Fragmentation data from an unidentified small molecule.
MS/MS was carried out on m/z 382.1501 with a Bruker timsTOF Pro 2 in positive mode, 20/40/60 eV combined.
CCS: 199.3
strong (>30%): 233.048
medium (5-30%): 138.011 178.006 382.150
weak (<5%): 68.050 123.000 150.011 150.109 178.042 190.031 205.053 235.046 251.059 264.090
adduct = [M+H]+
formula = C19H22ClF2N3O
smiles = c1cc(Cl)ccc1-c1nc(C(=O)N(C)C2CCC(F)(F)CC2)c(CC)[nH]1
